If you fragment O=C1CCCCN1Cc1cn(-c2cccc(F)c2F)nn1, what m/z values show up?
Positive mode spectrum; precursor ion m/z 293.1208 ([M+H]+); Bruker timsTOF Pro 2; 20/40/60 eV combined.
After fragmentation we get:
82.066 9 C5H8N+
98.097 10
99.024 10
100.019 6
100.076 26 C5H10NO+
113.021 17 C6H3F2+
119.030 7
126.035 15
126.092 12
136.077 15
137.084 43
140.032 20
146.041 12
154.043 7
166.047 90
182.042 16
237.120 7
248.089 9
265.115 100
293.122 32 C14H15F2N4O+
